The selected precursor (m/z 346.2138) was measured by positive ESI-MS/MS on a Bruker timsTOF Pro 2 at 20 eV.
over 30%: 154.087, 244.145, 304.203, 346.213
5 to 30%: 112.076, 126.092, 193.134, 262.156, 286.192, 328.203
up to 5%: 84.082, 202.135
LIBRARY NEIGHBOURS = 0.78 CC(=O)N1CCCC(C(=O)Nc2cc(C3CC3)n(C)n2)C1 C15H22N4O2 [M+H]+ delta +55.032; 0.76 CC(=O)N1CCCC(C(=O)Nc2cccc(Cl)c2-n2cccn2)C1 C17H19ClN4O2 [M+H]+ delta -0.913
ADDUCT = [M+H]+
FORMULA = C19H27N3O3
PRECURSOR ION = C19H28N3O3+
FRAGMENTS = 304.203 C17H26N3O2+; 244.145 C14H18N3O+; 154.087 C8H12NO2+
DIAGNOSTIC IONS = 84.082 = tetrahydropyridinium (piperidine type)
SMILES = CC(=O)N1CCCC(C(=O)Nc2cccc(NC(=O)C(C)(C)C)c2)C1
